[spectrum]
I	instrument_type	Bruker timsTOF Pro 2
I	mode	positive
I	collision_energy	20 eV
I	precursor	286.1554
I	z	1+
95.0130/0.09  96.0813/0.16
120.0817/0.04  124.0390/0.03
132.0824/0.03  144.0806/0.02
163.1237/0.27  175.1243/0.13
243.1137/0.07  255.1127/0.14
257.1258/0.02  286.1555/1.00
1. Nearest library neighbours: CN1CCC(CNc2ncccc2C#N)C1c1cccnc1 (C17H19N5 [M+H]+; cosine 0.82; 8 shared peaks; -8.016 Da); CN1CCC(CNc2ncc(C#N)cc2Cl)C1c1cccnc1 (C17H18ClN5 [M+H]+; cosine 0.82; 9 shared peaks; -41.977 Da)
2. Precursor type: [M+H]+
3. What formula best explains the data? C16H19N3O2
4. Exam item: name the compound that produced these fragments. N-{[(2R,3S)-1-methyl-2-(pyridin-3-yl)pyrrolidin-3-yl]methyl}furan-2-carboxamide
5. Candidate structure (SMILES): CN1CCC(CNC(=O)c2ccco2)C1c1cccnc1
